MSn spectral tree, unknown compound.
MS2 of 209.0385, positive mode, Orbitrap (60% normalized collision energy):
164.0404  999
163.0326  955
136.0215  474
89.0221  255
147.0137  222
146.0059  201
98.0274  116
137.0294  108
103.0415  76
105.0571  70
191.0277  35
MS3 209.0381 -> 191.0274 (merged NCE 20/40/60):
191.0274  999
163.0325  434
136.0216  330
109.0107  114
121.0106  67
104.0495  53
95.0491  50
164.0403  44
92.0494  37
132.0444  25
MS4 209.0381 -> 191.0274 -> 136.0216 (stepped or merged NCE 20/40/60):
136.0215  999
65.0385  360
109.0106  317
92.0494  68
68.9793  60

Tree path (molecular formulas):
C9H9N2O2S+ -(H2O)-> C9H7N2OS+ -(C2HNO)-> C7H6NS+
adduct	[M+H]+
formula	C9H8N2O2S
smiles	OC(=O)Cc1ccc2nc(N)sc2c1
